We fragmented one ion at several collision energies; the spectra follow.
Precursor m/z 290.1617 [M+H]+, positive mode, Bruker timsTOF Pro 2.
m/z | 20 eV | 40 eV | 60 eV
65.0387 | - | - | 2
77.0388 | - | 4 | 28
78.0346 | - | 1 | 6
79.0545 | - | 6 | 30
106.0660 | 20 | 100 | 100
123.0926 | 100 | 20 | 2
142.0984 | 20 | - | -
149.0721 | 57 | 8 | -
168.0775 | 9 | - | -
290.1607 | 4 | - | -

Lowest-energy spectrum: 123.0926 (C7H11N2+) on top. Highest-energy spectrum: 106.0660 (C7H8N+) on top.
FRAGMENTS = 149.0721 C8H9N2O+; 142.0984 C6H12N3O+; 123.0926 C7H11N2+; 106.0660 C7H8N+; 77.0388 C6H5+
FORMULA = C14H19N5O2
NAME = 3-[1-(2-methoxyethyl)-1H-pyrazol-4-yl]-1-[(3-methylpyridin-2-yl)methyl]urea
SMILES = c1(CNC(=O)Nc2cnn(CCOC)c2)ncccc1C
